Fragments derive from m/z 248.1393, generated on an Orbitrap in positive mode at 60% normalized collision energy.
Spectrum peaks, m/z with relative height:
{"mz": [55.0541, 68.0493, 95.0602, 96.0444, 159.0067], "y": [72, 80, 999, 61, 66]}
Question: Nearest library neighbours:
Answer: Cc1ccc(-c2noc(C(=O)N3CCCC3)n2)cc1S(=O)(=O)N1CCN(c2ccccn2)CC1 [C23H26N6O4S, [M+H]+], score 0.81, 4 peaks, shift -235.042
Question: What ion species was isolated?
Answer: [M+H-H2O]+
Question: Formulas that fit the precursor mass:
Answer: C13H19N3O3 (-0.2 ppm), C11H21F2N3S (+0.6 ppm), C8H20ClN7O (+3.0 ppm), C7H20N7O2P (+3.7 ppm), C10H20FN3O4 (-4.5 ppm)
Question: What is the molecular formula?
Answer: C13H19N3O3
Question: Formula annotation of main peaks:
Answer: 96.0444 C5H6NO+, 95.0602 C5H7N2+, 68.0493 C4H6N+, 55.0541 C4H7+
Question: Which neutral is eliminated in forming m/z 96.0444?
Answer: C8H12N2O
Question: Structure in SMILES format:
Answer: C(=O)(CCCCCCC(=O)Nc1cccnc1)NO
Question: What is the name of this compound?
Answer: pyroxamide
